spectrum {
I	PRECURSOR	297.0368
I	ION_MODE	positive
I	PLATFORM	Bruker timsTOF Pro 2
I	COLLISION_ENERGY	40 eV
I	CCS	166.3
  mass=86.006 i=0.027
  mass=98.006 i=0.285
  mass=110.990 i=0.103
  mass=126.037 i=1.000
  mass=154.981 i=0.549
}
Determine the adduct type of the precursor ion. [M+H]+
Molecule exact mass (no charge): 296.0289
Identify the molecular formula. C12H12N2O3S2
Write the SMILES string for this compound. CCC(NC(=O)c1ccc(C(=O)O)s1)c1nccs1
